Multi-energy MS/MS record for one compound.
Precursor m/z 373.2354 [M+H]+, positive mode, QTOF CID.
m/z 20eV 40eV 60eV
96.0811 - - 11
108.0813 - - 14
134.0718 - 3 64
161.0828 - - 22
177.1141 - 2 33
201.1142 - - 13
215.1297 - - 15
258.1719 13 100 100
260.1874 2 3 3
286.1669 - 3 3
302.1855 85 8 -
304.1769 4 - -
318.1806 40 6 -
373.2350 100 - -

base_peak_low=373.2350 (C19H29N6O2+); base_peak_high=258.1719 (C14H20N5+)
Fragments	318.1806 C15H22N6O2+, 258.1719 C14H20N5+, 215.1297 C12H15N4+, 201.1142 C11H13N4+, 177.1141 C9H13N4+, 161.0828 C8H9N4+, 134.0718 C7H8N3+, 108.0813 C7H10N+
Formula	C19H28N6O2
Smiles	C=CC(C)ONC(=O)N1CCc2nnc(N3CC4CN(C)CC4C3)cc2C1
